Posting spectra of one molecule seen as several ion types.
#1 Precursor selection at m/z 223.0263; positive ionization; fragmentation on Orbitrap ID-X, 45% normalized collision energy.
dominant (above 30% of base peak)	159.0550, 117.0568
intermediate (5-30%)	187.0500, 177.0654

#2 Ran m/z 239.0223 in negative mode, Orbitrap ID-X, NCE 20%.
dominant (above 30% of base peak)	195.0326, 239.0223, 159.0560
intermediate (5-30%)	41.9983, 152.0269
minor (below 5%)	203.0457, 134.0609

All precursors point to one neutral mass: 240.0296 from 223.0263 as [M+H-H2O]+; 240.0296 from 239.0223 as [M-H]-.
formula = C10H9ClN2O3
fragments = from the [M+H-H2O]+ precursor, 187.0500 C10H7N2O2+; 159.0550 C9H7N2O+; 117.0568 C8H7N+
smiles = O=C(O)c1ccc(Cl)c(N2CCNC2=O)c1
